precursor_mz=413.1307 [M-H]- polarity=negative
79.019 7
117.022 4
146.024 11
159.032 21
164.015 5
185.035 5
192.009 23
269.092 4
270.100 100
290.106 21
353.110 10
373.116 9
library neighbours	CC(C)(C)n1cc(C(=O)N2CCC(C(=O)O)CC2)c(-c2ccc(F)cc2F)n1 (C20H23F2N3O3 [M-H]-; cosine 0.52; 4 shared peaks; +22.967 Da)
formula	C17H20F6N2O3
precursor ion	C17H19F6N2O3-
rdbe	6
class	Benzene and substituted derivatives / Benzoic acids and derivatives
smiles	O=C(NCC1CCCCN1)c1cc(OCC(F)(F)F)ccc1OCC(F)(F)F
name	flecainide
instrument	Orbitrap ID-X, MSn scans merged into one pseudo-MS2
collision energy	stepped or merged NCE 15/20/40/60
